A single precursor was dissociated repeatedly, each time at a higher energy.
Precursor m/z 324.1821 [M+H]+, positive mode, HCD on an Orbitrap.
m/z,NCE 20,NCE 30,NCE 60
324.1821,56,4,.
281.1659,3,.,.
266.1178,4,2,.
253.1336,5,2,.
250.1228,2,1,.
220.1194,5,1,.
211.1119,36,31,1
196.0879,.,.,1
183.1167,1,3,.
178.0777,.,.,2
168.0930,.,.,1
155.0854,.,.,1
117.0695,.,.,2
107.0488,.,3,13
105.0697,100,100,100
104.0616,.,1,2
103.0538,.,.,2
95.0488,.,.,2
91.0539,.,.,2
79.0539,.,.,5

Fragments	211.1119 C15H15O+; 107.0488 C7H7O+; 105.0697 C8H9+
Formula	C18H21N5O
Smiles	CCn1nnnc1NCc1cccc(OCc2ccc(C)cc2)c1
Name	N-(1-ethyl-1H-tetraazol-5-yl)-N-{3-[(4-methylbenzyl)oxy]benzyl}amine
